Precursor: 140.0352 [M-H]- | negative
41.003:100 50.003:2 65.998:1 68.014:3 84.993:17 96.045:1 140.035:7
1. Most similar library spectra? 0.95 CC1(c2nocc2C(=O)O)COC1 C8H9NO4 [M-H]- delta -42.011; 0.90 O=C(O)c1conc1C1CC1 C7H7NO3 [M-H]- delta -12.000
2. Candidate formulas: C4H9F2NS (+0.7 ppm), C6H7NO3 (-0.8 ppm)
3. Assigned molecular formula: C6H7NO3
4. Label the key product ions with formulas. 68.014 C3H2NO-
5. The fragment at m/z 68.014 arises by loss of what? C3H4O2
6. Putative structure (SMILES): CCc1nocc1C(=O)O
7. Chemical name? 3-ethylisoxazole-4-carboxylic acid
8. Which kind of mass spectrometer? Orbitrap ID-X
9. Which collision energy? stepped or merged NCE 15/20/60
